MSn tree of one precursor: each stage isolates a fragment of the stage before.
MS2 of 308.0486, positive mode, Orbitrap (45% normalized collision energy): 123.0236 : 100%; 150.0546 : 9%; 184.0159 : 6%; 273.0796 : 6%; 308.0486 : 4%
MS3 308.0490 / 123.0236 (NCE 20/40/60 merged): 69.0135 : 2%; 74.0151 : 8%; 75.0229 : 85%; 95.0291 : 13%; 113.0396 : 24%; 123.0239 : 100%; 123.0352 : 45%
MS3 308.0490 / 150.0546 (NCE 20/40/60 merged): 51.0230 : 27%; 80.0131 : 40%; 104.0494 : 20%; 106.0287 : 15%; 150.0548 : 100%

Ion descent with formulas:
C15H12ClFNO3+, minus C8H8ClNO2 gives C7H4FO+
C15H12ClFNO3+, minus C7H4ClFO gives C8H8NO2+
Which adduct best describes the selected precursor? [M+H]+
Neutral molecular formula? C15H11ClFNO3
Structure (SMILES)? C1COc2cc(NC(=O)c3ccccc3F)c(Cl)cc2O1
Identify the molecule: N-(7-chloro-2,3-dihydro-1,4-benzodioxin-6-yl)-2-fluorobenzamide
